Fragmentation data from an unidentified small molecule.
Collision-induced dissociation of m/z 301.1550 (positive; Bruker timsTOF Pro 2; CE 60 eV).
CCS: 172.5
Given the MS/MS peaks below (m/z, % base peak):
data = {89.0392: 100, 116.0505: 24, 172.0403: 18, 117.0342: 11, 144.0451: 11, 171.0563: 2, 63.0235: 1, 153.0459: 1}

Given [M+H]+, one obtains M = 301.1550 - 1.0073 = 300.1477 Da.
Entry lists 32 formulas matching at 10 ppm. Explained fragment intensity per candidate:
C17H20N2O3 +1.1 ppm, 100%
C10H20N8OS -1.2 ppm, 81%
C11H21N6O2P +4.5 ppm, 81%
Consensus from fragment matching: C17H20N2O3 (+1.1 ppm error, RDBE 9).
Can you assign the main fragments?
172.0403 C10H6NO2+, loss of C7H15NO
144.0451 C9H6NO+, loss of C8H15NO2
117.0342 C8H5O+, loss of C9H16N2O2
116.0505 C8H6N+, loss of C9H15NO3
89.0392 C7H5+, loss of C10H16N2O3
Possible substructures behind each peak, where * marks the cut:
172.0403 *C(=O)c1ccc(-c2cnco2)cc1
144.0451 *c1ccc(-c2cnco2)cc1
Matched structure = 3-ethyl-3-methyl-4-[4-(1,3-oxazol-5-yl)benzoyl]morpholine, C17H20N2O3, CCC1(C)COCCN1C(=O)c1ccc(-c2cnco2)cc1
